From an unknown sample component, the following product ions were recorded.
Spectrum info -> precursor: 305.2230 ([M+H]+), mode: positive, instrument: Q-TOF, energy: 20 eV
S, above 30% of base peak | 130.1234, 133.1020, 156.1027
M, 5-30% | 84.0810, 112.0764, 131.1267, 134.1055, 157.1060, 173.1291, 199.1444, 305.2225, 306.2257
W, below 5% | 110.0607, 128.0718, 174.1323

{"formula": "C18H28N2O2", "smiles": "CCOCC1CCN(C(=O)NC(C)c2cc(C)ccc2C)C1", "name": "N-[1-(2,5-dimethylphenyl)ethyl]-3-(ethoxymethyl)pyrrolidine-1-carboxamide"}
